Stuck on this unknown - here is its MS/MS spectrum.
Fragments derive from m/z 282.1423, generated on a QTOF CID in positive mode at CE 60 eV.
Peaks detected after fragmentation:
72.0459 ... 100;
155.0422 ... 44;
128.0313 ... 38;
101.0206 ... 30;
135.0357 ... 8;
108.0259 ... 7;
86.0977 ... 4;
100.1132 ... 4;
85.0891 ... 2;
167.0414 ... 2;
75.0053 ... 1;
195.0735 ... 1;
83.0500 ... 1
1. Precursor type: [M+H]+
2. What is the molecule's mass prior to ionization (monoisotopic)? 281.1340
3. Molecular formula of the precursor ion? C14H18F2N3O+
4. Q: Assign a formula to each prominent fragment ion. 155.0422 C7H5F2N2+; 135.0357 C7H4FN2+; 72.0459 C3H6NO+
5. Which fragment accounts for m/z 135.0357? C7H4FN2+
6. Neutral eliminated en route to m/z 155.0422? C7H13NO
7. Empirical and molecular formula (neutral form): C14H17F2N3O
8. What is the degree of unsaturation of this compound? 7
9. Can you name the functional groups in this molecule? amide, benzene ring, imidazole, aryl fluoride
10. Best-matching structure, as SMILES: CC(C)C(C(=O)N(C)C)n1cnc2cc(F)c(F)cc21
